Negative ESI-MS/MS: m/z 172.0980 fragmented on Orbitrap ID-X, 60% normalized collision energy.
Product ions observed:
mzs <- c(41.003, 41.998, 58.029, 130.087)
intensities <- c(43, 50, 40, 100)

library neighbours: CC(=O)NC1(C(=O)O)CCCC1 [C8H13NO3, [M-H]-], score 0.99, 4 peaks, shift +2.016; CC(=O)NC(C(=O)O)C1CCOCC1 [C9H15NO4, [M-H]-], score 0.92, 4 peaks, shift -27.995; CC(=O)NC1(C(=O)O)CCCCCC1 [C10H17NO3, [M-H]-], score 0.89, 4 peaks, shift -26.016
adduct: [M-H]-
formula: C8H15NO3
precursor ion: C8H14NO3-
fragments: 130.087 C6H12NO2-; 41.998 CNO-; 41.003 C2HO-
neutral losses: C2H2O (ketene) to 130.087
diagnostic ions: 41.998 = cyanate
rdbe: 2
class: Organic acids and derivatives > Carboxylic acids and derivatives > Amino acids, peptides, and analogues
groups: carboxylic acid, amide
smiles: CC(=O)NC(CC(C)C)C(=O)O
name: N-Acetyl-L-leucine
reported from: Phaseolus vulgaris, Mus musculus
